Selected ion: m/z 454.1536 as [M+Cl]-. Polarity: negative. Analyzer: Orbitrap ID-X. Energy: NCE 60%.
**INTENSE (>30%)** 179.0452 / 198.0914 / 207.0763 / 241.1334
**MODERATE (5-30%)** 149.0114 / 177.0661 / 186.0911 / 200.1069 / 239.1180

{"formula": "C24H25N3O4", "smiles": "Cc1cc(C)c2[nH]c3c(c(=O)c2c1)CN(CC(=O)Nc1ccc2c(c1)OCCO2)CC3"}
